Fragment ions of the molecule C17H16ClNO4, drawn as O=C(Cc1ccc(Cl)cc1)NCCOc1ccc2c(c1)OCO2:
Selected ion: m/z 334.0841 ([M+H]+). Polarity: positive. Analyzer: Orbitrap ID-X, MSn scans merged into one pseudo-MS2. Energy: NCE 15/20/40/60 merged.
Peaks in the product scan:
```
44.0494: 0.16
63.0228: 0.06
72.9838: 0.04
89.0385: 0.13
90.0463: 0.05
98.9995: 0.07
125.0151: 0.92
196.0524: 1.00
```
